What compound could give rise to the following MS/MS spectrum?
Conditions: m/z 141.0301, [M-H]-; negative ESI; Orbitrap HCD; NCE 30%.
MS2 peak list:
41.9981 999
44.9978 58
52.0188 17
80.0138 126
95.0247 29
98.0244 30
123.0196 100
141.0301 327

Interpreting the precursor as [M-H]- gives M = 141.0301 + 1.0073, i.e. 142.0374 Da.
Within 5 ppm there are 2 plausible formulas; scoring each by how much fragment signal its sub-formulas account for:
C3H8F2N2S -1.8 ppm, 0%
C5H6N2O3 -3.3 ppm, 100%
The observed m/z 41.9981 matches CNO-, which is contained in C5H6N2O3 and absent from C3H8F2N2S.
The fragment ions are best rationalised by C5H6N2O3 (delta -3.3 ppm, RDBE 4).
Assigned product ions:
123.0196 C5H3N2O2-, loss of water (H2O)
41.9981 CNO-, loss of C4H5NO2; cyanate
Each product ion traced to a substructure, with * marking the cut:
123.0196 *Cc1c[nH]c(=O)[nH]c1=O
What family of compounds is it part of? Diazines / Pyrimidines and pyrimidine derivatives
On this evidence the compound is 5-Hydroxymethyluracil (C5H6N2O3), SMILES O=c1[nH]cc(CO)c(=O)[nH]1.
